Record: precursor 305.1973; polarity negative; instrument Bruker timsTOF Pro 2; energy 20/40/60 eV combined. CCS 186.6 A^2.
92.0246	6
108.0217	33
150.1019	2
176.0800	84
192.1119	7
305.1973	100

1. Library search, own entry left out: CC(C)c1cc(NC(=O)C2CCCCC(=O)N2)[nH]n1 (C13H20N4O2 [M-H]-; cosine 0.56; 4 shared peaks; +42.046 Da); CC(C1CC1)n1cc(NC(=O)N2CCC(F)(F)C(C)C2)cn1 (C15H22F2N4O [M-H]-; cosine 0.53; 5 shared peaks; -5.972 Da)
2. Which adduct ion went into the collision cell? [M-H]-
3. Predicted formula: C16H26N4O2
4. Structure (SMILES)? CC(C1CC1)n1cc(NC(=O)N2CCC(C)(CO)CC2)cn1
